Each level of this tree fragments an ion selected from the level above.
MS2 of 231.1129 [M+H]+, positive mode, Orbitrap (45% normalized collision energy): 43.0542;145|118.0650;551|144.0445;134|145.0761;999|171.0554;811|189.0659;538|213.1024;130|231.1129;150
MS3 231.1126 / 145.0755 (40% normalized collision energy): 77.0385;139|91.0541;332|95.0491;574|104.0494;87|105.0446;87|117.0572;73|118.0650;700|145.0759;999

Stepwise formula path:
C13H15N2O2+, minus C4H6O2 gives C9H9N2+
{"formula": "C13H14N2O2", "smiles": "CC(C)c1nn(-c2ccccc2)cc1C(=O)O", "name": "1-phenyl-3-(propan-2-yl)-1H-pyrazole-4-carboxylic acid"}
